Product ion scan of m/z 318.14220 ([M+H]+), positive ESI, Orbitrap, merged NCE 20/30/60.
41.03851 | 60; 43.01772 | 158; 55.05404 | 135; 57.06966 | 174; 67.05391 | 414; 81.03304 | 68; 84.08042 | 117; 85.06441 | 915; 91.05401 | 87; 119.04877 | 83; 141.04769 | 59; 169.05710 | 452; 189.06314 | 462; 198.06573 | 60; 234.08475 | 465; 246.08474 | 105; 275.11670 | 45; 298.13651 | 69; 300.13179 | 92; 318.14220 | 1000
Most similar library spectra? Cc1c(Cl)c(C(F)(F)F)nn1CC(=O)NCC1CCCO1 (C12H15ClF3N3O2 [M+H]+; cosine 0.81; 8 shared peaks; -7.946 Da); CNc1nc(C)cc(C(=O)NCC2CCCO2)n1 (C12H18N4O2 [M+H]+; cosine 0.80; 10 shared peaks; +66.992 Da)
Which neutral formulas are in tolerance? C14H18F3N3O2 (-0.6 ppm), C19H21ClFN (+0.8 ppm), C17H17F2N3O (+3.0 ppm), C11H19F4N3O3 (-4.2 ppm); 19 CHNOPSFCl formulas within 5 ppm
Q: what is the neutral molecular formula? C14H18F3N3O2
What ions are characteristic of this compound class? 57.06966 = butyl cation
Structure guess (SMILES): O=C(Cn1nc(C(F)(F)F)cc1C1CC1)NCC1CCCO1
